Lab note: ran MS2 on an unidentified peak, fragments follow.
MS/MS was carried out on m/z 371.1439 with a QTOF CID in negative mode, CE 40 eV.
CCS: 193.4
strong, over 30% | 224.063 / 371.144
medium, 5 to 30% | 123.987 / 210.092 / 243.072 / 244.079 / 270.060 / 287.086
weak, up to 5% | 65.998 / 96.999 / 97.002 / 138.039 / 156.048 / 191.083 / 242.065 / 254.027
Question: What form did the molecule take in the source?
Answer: [M-H]-
Question: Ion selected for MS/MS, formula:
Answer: C20H23N2O3S-
Question: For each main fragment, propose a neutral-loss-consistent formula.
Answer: 287.086 C15H15N2O2S-, 270.060 C15H12NO2S-, 244.079 C14H14NOS-, 243.072 C14H13NOS-, 224.063 C10H12N2O2S-, 156.048 C7H10NOS-, 123.987 C5H2NOS-
Question: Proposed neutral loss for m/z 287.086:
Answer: C5H8O
Question: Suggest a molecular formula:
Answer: C20H24N2O3S
Question: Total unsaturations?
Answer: 10
Question: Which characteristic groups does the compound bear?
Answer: amide; alcohol; benzene ring; piperidine; thiophene
Question: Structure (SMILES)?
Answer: CC(C)c1ccc(C(=O)Nc2sccc2C(=O)N2CCC(O)CC2)cc1
